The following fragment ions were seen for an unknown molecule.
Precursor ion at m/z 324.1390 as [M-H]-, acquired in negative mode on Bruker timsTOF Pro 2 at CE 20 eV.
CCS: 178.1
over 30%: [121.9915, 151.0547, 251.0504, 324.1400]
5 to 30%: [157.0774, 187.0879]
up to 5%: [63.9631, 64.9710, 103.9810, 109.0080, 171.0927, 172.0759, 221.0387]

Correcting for [M-H]-, the parent compound comes out at 324.1390 + 1.0073 = 325.1463 Da.
The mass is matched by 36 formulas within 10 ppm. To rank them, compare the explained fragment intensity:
C15H23N3O3S +0.8 ppm, 100%
C12H24FN3O4S -2.7 ppm, 85%
C13H28NO4PS -4.3 ppm, 83%
C14H28ClNO3S -4.8 ppm, 83%
C15H21ClFN5 -2.1 ppm, 81%
Formula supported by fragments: C15H23N3O3S, +0.8 ppm, RDBE 6.
Key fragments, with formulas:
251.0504 C11H11N2O3S-, loss of C4H11N
187.0879 C11H11N2O-, loss of C4H11NO2S
157.0774 C10H9N2-, loss of C5H13NO3S
151.0547 C4H11N2O2S-, loss of C11H11NO
121.9915 C2H4NO3S-, loss of C13H18N2
Formula C15H23N3O3S - structure CC(C)N(C)S(=O)(=O)NC(CO)Cc1c[nH]c2ccccc12.
